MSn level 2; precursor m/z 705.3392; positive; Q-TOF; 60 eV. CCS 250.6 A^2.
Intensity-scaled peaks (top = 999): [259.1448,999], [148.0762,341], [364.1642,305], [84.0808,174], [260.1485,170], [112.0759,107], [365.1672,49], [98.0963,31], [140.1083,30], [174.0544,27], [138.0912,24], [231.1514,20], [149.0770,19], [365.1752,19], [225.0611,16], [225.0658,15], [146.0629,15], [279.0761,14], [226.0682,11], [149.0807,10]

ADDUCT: [2M+Na]+
FORMULA: C19H23N3O3
FRAGMENTS: 364.1642 C19H23N3NaO3+; 259.1448 C15H19N2O2+; 148.0762 C9H10NO+
DIAGNOSTIC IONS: 84.0808 = tetrahydropyridinium (piperidine type)
RDBE: 10
NAME: 4-[(5-methyl-1,2-oxazol-3-yl)methyl]-2-(piperidine-1-carbonyl)-3,4-dihydro-2H-1,4-benzoxazine
SMILES: Cc1cc(CN2CC(C(=O)N3CCCCC3)Oc3ccccc32)no1
